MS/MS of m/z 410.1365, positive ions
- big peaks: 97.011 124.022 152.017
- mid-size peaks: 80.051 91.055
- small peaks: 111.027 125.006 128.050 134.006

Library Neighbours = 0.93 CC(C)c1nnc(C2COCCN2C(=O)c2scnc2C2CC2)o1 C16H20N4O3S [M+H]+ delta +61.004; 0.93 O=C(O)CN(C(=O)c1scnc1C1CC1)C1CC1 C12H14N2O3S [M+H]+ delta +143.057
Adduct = [M+H]+
Formula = C22H23N3OS2
Precursor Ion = C22H24N3OS2+
Rdbe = 13
Groups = amide, tertiary amine, benzene ring, thiophene, thiazole
Smiles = O=C(NCC(c1ccccc1)N1CCc2sccc2C1)c1scnc1C1CC1
Instrument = Bruker timsTOF Pro 2
Collision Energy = 60 eV
Ccs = 198.7
